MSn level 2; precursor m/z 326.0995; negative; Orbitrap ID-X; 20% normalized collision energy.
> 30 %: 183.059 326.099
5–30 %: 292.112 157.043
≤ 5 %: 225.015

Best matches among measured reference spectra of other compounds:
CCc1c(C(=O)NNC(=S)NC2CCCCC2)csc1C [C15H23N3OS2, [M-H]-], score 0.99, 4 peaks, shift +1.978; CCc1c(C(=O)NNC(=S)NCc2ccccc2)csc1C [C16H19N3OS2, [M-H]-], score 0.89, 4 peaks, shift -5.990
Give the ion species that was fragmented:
[M-H]-
Anyone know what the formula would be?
C14H21N3O2S2
In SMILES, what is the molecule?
CCc1c(C(=O)NNC(=S)NCC2CCCO2)csc1C
